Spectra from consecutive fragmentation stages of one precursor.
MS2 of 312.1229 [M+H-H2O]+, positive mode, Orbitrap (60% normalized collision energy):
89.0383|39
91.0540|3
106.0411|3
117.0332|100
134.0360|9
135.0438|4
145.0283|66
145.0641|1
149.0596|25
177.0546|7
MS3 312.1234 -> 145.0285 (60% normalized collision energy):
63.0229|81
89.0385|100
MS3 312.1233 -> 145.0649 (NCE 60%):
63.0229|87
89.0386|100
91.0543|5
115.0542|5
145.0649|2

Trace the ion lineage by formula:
C18H18NO4+ -(C9H13NO2)-> C9H5O2+
C18H18NO4+ -(C8H9NO3)-> C10H9O+
1. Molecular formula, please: C18H19NO5
2. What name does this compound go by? N-trans-Feruloyloctopamine
3. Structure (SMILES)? COc1cc(C=CC(=O)NCC(O)c2ccc(O)cc2)ccc1O
